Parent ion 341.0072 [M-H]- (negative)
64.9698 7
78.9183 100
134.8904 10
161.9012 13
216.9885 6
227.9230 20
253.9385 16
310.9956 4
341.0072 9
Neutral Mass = 342.0150
Formula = C12H15BrN4OS
Fragments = 253.9385 C8H5BrN3S-, 227.9230 C6H3BrN3S-, 78.9183 Br-
Diagnostic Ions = 78.9183 = bromide
Rdbe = 7
Smiles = Brc1cc2ncnc(NCCN3CCOCC3)c2s1
Instrument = Orbitrap ID-X
Collision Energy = 45% (normalized)
